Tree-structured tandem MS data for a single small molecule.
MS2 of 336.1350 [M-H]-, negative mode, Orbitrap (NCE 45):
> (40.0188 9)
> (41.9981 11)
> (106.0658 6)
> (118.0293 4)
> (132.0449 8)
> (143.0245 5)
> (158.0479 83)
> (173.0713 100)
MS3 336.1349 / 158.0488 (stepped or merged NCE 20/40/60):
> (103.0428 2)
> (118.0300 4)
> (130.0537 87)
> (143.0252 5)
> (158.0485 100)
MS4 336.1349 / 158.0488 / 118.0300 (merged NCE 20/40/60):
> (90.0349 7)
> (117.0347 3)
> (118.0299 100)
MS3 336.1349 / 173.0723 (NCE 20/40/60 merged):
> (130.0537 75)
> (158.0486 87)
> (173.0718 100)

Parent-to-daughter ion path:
C19H18N3O3-, minus C10H12NO2 gives C9H6N2O-, minus C2H2N gives C7H4NO-
C19H18N3O3-, minus C9H9NO2 gives C10H9N2O-
Neutral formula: C19H19N3O3. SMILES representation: COc1cccc(-c2cc(C(=O)Nc3cc(CO)ccc3C)[nH]n2)c1.
